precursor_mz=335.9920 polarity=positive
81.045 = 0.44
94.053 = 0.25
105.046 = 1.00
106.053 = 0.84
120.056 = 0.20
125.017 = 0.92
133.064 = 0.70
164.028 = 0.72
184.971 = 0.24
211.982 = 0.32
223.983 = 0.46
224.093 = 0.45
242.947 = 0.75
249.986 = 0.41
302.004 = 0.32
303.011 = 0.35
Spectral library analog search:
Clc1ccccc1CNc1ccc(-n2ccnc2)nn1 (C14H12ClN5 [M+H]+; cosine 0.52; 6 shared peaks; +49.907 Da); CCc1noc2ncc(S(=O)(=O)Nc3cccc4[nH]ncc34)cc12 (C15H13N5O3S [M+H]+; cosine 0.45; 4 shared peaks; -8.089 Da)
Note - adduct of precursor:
[M+H]+
What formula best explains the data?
C12H10BrN5S
Structure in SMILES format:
c12nc(C)c(Br)cc1nc(SCc1ncccn1)[nH]2
Library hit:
2-[({6-bromo-5-methyl-3H-imidazo[4,5-b]pyridin-2-yl}sulfanyl)methyl]pyrimidine
MS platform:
Bruker timsTOF Pro 2
Which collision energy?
60 eV
Collision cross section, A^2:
165.1
